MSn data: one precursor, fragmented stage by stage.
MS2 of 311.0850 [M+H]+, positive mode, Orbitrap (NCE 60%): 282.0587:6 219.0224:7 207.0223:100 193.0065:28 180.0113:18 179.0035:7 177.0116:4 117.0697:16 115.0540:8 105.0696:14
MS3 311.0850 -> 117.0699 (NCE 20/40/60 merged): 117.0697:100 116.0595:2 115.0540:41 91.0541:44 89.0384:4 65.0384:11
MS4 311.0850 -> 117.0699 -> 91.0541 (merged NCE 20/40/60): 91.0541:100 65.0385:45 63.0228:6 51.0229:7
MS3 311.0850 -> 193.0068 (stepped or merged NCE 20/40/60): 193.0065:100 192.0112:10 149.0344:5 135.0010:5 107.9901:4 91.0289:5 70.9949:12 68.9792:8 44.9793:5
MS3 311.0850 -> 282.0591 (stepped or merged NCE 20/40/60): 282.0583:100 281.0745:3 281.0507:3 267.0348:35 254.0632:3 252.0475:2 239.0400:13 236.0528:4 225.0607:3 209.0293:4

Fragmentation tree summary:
C17H15N2O2S+ -(C8H6N2O2S)-> C9H9+ -(C2H2)-> C7H7+
C17H15N2O2S+ -(C9H10)-> C8H5N2O2S+
C17H15N2O2S+ -(CH3N)-> C16H12NO2S+
Q: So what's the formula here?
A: C17H14N2O2S
Q: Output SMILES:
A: c1ccc2c(c1)CCN(c1nc3cc4c(cc3s1)OCO4)C2
